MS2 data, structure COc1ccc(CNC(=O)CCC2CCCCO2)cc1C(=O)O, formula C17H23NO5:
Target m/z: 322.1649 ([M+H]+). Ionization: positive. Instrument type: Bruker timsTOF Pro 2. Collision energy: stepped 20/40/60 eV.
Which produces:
77.039=6 <C6H5+>
81.070=4 <C6H9+>
97.066=3 <C6H9O+>
105.034=12 <C7H5O+>
123.082=6 <C8H11O+>
133.029=50 <C8H5O2+>
141.092=25 <C8H13O2+>
165.056=100 <C9H9O3+>
304.155=6 <C17H22NO4+>
322.165=9 <C17H24NO5+>
CCS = 180.0
